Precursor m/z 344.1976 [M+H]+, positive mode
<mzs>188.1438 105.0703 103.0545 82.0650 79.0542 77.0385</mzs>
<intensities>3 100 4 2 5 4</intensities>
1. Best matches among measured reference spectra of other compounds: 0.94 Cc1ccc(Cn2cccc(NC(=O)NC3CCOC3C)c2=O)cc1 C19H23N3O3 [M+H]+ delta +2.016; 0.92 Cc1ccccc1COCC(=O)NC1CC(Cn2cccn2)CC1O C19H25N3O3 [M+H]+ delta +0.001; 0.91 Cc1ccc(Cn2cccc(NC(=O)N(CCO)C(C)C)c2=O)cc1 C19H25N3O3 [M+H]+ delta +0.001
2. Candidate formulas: C19H25N3O3 (+2.1 ppm), C14H31FNO5P (-6.0 ppm), C12H30N3O6P (+9.0 ppm); 40 CHNOPSFCl formulas within 10 ppm
3. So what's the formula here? C19H25N3O3
4. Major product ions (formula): 188.1438 C13H18N+; 105.0703 C8H9+; 103.0545 C8H7+; 79.0542 C6H7+; 77.0385 C6H5+
5. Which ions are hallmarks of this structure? 77.0385 = phenyl
6. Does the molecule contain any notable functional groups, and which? amide, methoxy, tertiary amine, benzene ring, piperidine
7. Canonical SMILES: COCc1nocc1C(=O)NC1CCN(Cc2cccc(C)c2)CC1
8. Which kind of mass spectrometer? Bruker timsTOF Pro 2
9. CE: 40 eV
10. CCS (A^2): 184.2
